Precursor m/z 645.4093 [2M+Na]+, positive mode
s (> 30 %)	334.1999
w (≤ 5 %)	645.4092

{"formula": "C17H29NO4", "fragments": "334.1999 C17H29NNaO4+", "instrument": "Bruker timsTOF Pro 2", "collision_energy": "stepped 20/40/60 eV", "ccs": "261.4"}
